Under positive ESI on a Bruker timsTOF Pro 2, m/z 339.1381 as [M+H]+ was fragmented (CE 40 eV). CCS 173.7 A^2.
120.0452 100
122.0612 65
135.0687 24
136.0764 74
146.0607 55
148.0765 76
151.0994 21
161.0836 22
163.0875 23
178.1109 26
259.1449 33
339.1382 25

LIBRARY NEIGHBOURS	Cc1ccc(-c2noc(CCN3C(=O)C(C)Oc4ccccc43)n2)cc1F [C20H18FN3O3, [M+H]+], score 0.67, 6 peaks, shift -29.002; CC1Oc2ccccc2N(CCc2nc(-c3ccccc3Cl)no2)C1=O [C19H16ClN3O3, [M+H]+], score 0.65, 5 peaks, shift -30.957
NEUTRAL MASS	338.1300
CANDIDATE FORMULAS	C13H23FN2O5S (-1.0 ppm), C16H22N2O4S (+2.4 ppm), C9H19FN8O3S (+6.9 ppm), C13H26N2O4S2 (-7.6 ppm), C15H21F3O5 (-9.7 ppm); 68 CHNOPSFCl formulas within 10 ppm
FORMULA	C16H22N2O4S
FRAGMENTS	148.0765 C9H10NO+; 136.0764 C8H10NO+; 120.0452 C7H6NO+
SMILES	CS(=O)(=O)C1(C(=O)N2CCN(c3ccccc3O)CC2)CCC1
